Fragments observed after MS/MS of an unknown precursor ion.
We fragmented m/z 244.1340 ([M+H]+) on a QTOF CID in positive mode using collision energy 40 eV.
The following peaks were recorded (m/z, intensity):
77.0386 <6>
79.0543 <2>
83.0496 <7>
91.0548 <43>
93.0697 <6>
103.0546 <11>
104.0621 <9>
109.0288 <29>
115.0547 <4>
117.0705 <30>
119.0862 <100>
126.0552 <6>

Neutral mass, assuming [M+H]+: 244.1340 - 1.0073 = 243.1267 Da.
Q: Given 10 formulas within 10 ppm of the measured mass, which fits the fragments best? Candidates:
C12H18FNO3 -1.4 ppm, 82%
C6H19FN5O2P +2.8 ppm, 80%
C15H17NO2 +3.3 ppm, 100%
C10H18ClN5 +6.8 ppm, 79%
C8H14FN7O +9.6 ppm, 86%
The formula C15H17NO2 best accounts for the observed fragments, at +3.3 ppm and RDBE 8.
Here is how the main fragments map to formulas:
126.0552 C6H8NO2+, loss of C9H10
119.0862 C9H11+, loss of C6H7NO2
117.0705 C9H9+, loss of C6H9NO2
109.0288 C6H5O2+, loss of C9H13N
104.0621 C8H8+, loss of C7H10NO2
103.0546 C8H7+, loss of C7H11NO2
93.0697 C7H9+, loss of C8H9NO2
91.0548 C7H7+, loss of C8H11NO2; benzyl/tropylium
83.0496 C5H7O+, loss of C10H11NO
Proposed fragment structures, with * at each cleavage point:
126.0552 *NC(=O)c1ccoc1C
119.0862 *C(C)c1ccccc1C
117.0705 *C(C)c1ccccc1C
109.0288 *C(=O)c1ccoc1C
Compound: 2-methyl-N-[1-(2-methylphenyl)ethyl]furan-3-carboxamide. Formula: C15H17NO2. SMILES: Cc1ccccc1C(C)NC(=O)c1ccoc1C.
